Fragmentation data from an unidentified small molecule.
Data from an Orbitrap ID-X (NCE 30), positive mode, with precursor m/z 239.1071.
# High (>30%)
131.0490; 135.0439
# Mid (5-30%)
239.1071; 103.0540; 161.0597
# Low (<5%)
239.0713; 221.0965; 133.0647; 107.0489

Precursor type [M+H]+; M(neutral) = 239.1071 - 1.0073 = 238.0998 Da.
Candidate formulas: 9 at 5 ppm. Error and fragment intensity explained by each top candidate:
C7H16FN4O2P +1.4 ppm, 99%
C16H14O2 +1.9 ppm, 100%
C13H15FO3 -2.9 ppm, 100%
C6H12F2N6O2 +3.5 ppm, 98%
Equal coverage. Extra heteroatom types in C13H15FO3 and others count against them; C16H14O2 stands (+1.9 ppm, RDBE 10).
How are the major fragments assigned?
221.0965 C16H13O+, loss of water (H2O)
161.0597 C10H9O2+, loss of benzene (C6H6)
135.0439 C8H7O2+, loss of C8H8; methylenedioxybenzyl or methoxybenzoyl
131.0490 C9H7O+, loss of C7H8O
103.0540 C8H7+, loss of C8H8O2
Matched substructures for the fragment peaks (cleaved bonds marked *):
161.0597 *C=CC(=O)c1ccc(OC)cc1
135.0439 *C(=O)c1ccc(OC)cc1
131.0490 *C(=O)C=Cc1ccccc1
103.0540 *C=Cc1ccccc1
Which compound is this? 4'-Methoxychalcone, C16H14O2, SMILES COc1ccc(C(=O)C=Cc2ccccc2)cc1.
